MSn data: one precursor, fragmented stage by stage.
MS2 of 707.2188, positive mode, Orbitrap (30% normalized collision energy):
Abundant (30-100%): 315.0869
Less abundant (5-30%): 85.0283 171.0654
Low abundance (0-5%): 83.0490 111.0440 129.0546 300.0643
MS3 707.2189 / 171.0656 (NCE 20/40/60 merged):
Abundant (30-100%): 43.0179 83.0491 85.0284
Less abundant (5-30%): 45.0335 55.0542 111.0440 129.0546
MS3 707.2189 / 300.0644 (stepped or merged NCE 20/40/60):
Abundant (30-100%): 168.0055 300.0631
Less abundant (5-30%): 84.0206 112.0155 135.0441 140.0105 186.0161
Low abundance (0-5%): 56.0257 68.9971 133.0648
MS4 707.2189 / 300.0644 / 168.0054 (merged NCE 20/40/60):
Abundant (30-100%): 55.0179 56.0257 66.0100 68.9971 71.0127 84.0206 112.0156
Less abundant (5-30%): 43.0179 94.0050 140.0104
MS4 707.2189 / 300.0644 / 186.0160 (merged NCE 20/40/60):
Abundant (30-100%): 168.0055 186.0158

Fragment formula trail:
C33H39O17+, minus C25H28O13 gives C8H11O4+
C33H39O17+, minus C17H27O11 gives C16H12O6+, minus C9H8O gives C7H4O5+
C33H39O17+, minus C17H27O11 gives C16H12O6+, minus C9H6 gives C7H6O6+
1. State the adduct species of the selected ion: [M+H]+
2. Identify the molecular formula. C33H38O17
3. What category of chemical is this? Flavonoid glycosides
4. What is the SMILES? c1cc(-c2cc(=O)c3c(O)c(OC)c(OC4OC(COC5OC(C)C(O)C(OC(C)=O)C5OC(C)=O)C(O)C(O)C4O)cc3o2)ccc1OC
5. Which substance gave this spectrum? Isolinariinn C
